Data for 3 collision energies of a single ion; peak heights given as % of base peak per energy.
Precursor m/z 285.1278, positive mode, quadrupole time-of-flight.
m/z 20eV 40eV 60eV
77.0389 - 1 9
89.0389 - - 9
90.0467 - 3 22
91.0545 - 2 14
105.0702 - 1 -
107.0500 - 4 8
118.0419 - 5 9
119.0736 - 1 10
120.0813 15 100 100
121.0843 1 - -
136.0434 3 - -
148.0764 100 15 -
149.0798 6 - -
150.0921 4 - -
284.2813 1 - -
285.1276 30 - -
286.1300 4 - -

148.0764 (C9H10NO+) rules the low-energy spectrum, and 120.0813 (C8H10N+) rules the high-energy one.
Which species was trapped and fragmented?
[M+H]+
Which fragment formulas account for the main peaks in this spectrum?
148.0764 C9H10NO+; 120.0813 C8H10N+; 119.0736 C8H9N+; 91.0545 C7H7+; 90.0467 C7H6+
What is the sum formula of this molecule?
C13H20N2O3S
Q: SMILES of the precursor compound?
CNC(=O)c1ccc(CN(C)CCS(C)(=O)=O)cc1
